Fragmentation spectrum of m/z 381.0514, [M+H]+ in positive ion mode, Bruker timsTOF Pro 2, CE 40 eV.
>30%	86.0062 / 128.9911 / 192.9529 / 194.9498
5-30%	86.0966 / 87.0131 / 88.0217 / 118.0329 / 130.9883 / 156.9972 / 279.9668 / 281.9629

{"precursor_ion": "C14H19ClFN2O3S2+", "formula": "C14H18ClFN2O3S2", "rdbe": "6", "smiles": "CC(C)N(C)C(=O)C1CSCN1S(=O)(=O)c1cc(F)ccc1Cl"}
